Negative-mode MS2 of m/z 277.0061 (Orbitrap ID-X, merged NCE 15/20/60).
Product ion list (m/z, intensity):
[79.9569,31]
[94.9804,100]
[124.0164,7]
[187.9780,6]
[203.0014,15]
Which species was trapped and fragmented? [M-H]-. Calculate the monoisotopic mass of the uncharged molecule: 278.0130. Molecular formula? C6H14O8S2. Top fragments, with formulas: 94.9804 CH3O3S-; 79.9569 O3S-. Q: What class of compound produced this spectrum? Organosulfonic acids and derivatives. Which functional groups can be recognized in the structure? alcohol. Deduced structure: CS(=O)(=O)OCC(O)C(O)COS(C)(=O)=O. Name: Treosulfan.
